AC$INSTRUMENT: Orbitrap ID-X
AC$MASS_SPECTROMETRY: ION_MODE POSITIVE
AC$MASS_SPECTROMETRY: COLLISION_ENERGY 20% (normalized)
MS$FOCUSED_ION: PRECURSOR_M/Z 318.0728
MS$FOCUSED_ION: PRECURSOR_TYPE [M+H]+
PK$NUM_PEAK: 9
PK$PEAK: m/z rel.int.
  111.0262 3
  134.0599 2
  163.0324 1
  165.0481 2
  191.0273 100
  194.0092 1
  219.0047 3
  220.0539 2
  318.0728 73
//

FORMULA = C15H15N3OS2
SMILES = Cc1nc(-n2cccc2)sc1C(=O)NCCc1ccsc1
